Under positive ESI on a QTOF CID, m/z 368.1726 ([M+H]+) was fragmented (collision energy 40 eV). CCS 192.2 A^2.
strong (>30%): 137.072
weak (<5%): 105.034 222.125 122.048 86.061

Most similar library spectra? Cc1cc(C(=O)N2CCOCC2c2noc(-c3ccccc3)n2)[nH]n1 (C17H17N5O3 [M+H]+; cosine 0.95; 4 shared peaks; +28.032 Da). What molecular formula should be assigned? C19H21N5O3. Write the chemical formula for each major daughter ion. 137.072 C7H9N2O+. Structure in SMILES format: o1nc(C2COCCN2C(=O)c2cc(C(C)C)[nH]n2)nc1-c1ccccc1. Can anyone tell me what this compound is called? 3-(5-phenyl-1,2,4-oxadiazol-3-yl)-4-[5-(propan-2-yl)-1H-pyrazole-3-carbonyl]morpholine.
